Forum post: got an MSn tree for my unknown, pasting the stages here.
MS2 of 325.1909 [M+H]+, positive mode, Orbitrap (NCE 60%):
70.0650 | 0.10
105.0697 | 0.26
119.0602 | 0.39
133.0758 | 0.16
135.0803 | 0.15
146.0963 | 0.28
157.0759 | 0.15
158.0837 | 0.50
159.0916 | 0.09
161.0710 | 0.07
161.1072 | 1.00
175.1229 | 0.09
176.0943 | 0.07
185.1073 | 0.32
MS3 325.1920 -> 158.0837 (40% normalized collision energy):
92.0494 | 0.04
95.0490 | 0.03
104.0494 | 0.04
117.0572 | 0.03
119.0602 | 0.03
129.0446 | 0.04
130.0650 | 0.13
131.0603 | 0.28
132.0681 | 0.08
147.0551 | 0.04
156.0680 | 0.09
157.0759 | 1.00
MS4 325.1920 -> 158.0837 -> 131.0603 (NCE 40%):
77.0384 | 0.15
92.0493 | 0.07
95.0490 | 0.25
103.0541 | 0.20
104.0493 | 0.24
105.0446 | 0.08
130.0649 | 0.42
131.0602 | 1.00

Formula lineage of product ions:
C20H25N2O2+ -(C10H15O2)-> C10H10N2+ -(C2H3)-> C8H7N2+
FORMULA: C20H24N2O2
SMILES: Cc1cccc(OCC(=O)Nc2ccccc2N2CCCC2)c1C
NAME: 2-(2,3-dimethylphenoxy)-N-(2-pyrrolidin-1-ylphenyl)acetamide
